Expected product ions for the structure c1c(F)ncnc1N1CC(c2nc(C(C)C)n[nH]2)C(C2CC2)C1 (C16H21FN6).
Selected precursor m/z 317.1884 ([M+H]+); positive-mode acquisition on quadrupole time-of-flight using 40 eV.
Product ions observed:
112.0874 55 C5H10N3+
126.0466 60 C5H5FN3+
138.1031 46 C7H12N3+
150.1030 77 C8H12N3+
164.0620 64 C8H7FN3+
192.1502 100 C11H18N3+
204.1500 48 C12H18N3+
206.1090 43 C11H13FN3+
Collision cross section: 177.9
